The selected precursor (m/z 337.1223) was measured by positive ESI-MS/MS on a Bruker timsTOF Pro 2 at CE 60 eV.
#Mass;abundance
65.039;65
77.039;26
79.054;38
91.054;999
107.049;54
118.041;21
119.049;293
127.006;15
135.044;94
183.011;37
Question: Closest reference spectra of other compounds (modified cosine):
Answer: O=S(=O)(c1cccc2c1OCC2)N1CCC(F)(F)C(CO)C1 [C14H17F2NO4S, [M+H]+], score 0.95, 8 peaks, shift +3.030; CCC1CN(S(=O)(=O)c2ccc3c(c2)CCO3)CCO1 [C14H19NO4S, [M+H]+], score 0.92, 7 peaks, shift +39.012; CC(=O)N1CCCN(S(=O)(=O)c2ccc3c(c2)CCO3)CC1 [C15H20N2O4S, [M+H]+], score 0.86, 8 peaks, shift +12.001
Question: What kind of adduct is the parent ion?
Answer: [M+H]+
Question: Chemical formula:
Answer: C16H20N2O4S
Question: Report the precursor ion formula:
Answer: C16H21N2O4S+
Question: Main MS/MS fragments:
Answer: 183.011 C8H7O3S+; 119.049 C8H7O+; 107.049 C7H7O+; 91.054 C7H7+; 79.054 C6H7+; 65.039 C5H5+
Question: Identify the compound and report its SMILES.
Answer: C1C(NC(=O)C2CCC2)CN1S(=O)(=O)c1cccc2c1OCC2
